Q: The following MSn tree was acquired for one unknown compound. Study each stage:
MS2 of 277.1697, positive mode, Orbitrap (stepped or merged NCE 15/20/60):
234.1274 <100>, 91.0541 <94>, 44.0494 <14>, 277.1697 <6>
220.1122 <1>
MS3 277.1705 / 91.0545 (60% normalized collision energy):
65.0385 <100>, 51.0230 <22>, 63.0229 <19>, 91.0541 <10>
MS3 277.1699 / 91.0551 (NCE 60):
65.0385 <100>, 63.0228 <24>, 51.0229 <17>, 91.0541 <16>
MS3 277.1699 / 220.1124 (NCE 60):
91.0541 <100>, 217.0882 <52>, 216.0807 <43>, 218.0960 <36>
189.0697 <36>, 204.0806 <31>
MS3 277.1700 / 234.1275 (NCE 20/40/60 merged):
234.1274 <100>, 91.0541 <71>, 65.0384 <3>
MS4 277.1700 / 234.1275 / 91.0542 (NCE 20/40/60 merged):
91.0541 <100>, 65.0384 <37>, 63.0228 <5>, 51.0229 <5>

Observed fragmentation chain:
C19H21N2+, minus C12H14N2 gives C7H7+
C19H21N2+, minus C12H14N2 gives C7H7+
C19H21N2+, minus C3H7N gives C16H14N+
C19H21N2+, minus C2H5N gives C17H16N+, minus C10H9N gives C7H7+
adduct	[M+H]+
formula	C19H20N2
class	Indoles and derivatives / N-alkylindoles
smiles	CN1CCc2c(c3ccccc3n2Cc2ccccc2)C1
name	Mebhydrolin
